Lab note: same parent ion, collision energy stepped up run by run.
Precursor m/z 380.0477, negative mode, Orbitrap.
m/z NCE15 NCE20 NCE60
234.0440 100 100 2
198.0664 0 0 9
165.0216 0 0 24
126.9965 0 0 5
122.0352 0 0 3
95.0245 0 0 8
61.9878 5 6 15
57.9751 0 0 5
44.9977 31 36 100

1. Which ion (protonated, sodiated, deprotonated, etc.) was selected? [M+HCOO]-
2. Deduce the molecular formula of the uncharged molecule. C15H14ClN3O2S
3. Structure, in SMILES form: O=C(CC1CSc2nccc(=O)n21)NCc1ccccc1Cl
